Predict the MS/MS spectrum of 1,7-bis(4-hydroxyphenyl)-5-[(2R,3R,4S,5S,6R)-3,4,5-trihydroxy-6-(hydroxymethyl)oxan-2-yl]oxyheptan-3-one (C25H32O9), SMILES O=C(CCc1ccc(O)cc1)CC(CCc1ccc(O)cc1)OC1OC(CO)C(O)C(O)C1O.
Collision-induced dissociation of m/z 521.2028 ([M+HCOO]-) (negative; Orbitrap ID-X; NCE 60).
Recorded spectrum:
**Abundant, >30%** 59.0135 83.0499
**Less abundant, 5-30%** 71.0135 89.0240 101.0241 113.0242 189.0915
**Low abundance, <5%** 85.0290
